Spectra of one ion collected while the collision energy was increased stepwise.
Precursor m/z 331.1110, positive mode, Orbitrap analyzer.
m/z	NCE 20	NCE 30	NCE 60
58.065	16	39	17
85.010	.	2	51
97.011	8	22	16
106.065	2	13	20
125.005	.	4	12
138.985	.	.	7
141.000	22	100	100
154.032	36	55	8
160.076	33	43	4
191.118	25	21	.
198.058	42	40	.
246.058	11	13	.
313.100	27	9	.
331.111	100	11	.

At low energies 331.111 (C17H19N2O3S+) dominates the spectrum; 141.000 (C6H5O2S+) does so at high energies.
ADDUCT	[M+H]+
FRAGMENTS	313.100 C17H17N2O2S+, 198.058 C9H12NO2S+, 191.118 C11H15N2O+, 160.076 C10H10NO+, 154.032 C7H8NOS+, 141.000 C6H5O2S+, 125.005 C6H5OS+, 106.065 C7H8N+
FORMULA	C17H18N2O3S
SMILES	CN(Cc1ccsc1C(=O)O)C1CCN(c2ccccc2)C1=O
